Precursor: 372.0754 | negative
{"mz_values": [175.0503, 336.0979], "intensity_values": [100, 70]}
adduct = [M+Cl]-
formula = C18H15N3O4
fragments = 336.0979 C18H14N3O4-
smiles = c1(NC(=O)Cn2nc(-c3ccco3)ccc2=O)cccc(C(C)=O)c1
instrument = Orbitrap ID-X
collision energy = 20% (normalized)
